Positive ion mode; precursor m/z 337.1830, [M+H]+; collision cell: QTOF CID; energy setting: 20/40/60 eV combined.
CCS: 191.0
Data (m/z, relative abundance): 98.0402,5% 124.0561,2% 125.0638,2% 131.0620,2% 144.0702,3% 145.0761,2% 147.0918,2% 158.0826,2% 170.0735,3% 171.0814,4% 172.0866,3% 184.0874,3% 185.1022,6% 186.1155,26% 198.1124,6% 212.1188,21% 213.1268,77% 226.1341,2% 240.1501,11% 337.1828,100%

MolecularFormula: C20H21FN4
Structural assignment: CC(Nc1ccc(-c2cn3c(n2)CCCC3)cc1)c1ccncc1F
